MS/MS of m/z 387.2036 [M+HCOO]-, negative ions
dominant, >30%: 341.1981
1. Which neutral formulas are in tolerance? C19H26N4O2 (-0.5 ppm), C9H24F2N10O2 (+0.6 ppm), C11H28ClFN8O (-1.4 ppm); 17 CHNOPSFCl formulas within 5 ppm
2. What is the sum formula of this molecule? C19H26N4O2
3. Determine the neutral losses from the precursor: CH2O2 (formic acid from the adduct) to 341.1981
4. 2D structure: CN(C)CCOc1ccc(NC(=O)c2n[nH]c3c2CCCCC3)cc1
5. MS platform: Orbitrap ID-X
6. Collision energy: NCE 20
